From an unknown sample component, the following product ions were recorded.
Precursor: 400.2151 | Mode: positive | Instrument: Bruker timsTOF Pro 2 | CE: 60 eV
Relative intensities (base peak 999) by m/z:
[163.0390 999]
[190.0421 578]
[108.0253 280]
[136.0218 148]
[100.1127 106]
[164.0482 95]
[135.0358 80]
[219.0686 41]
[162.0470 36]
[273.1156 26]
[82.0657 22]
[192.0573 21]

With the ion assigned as [M+H]+, the free molecule has mass 400.2151 - 1.0073 = 399.2078.
Only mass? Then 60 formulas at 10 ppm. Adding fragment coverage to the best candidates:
C12H28F2N9O2P +1.7 ppm, 79%
C15H34ClN5O3S +1.8 ppm, 91%
C21H26FN5O2 +1.9 ppm, 97%
C14H34N5O4PS +2.3 ppm, 87%
C13H30FN7O4S +3.6 ppm, 78%
The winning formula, C21H26FN5O2, shows a +1.9 ppm deviation and RDBE 11.
Annotated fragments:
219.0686 C10H8FN4O+, loss of C11H19NO
190.0421 C9H5FN3O+, loss of C12H22N2O
162.0470 C8H5FN3+, loss of C13H22N2O2
136.0218 C7H3FNO+, loss of C14H24N4O
108.0253 C6H3FN+, loss of C15H24N4O2
100.1127 C6H14N+, loss of C15H13FN4O2
Structure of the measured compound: 1-{1-[3-fluoro-4-(1H-1,2,4-triazol-1-yl)benzoyl]piperidine-4-carbonyl}-3-methylpiperidine, C21H26FN5O2, CC1CCCN(C(=O)C2CCN(C(=O)c3ccc(-n4cncn4)c(F)c3)CC2)C1.
Some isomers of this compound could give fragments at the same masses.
